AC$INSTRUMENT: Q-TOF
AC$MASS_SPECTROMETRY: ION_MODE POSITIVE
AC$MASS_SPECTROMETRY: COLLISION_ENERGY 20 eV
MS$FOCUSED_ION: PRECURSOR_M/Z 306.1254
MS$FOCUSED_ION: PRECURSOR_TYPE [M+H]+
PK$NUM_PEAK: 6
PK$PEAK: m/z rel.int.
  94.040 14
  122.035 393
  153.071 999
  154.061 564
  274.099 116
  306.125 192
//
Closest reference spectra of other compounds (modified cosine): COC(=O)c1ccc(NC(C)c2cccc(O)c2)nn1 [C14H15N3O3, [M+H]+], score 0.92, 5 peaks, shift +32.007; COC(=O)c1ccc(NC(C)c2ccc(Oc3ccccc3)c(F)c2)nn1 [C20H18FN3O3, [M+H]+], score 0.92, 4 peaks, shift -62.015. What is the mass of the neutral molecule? 305.1176. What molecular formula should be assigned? C15H16FN3O3. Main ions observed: 274.099 C14H13FN3O2+, 154.061 C6H8N3O2+, 153.071 C9H10FO+, 122.035 C5H4N3O+. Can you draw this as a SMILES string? COC(=O)c1ccc(NC(C)c2ccc(OC)c(F)c2)nn1. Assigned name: methyl 6-{[1-(3-fluoro-4-methoxyphenyl)ethyl]amino}pyridazine-3-carboxylate.
